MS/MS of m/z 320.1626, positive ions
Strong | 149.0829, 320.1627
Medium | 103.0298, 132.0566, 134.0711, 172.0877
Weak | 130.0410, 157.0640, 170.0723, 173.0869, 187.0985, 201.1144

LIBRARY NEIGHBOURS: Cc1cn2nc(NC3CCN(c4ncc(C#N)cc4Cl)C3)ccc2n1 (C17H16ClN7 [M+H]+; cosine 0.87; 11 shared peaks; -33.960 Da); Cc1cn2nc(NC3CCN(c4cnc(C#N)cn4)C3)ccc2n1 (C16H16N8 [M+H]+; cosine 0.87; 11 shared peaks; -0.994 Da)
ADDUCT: [M+H]+
FORMULA: C17H17N7
FRAGMENTS: 201.1144 C11H13N4+; 172.0877 C10H10N3+; 170.0723 C10H8N3+; 157.0640 C9H7N3+; 149.0829 C7H9N4+; 134.0711 C7H8N3+; 132.0566 C7H6N3+; 103.0298 C6H3N2+
SMILES: Cc1cn2nc(NC3CCN(c4ccc(C#N)cn4)C3)ccc2n1
INSTRUMENT: Bruker timsTOF Pro 2
COLLISION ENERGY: stepped 20/40/60 eV
CCS: 185.8
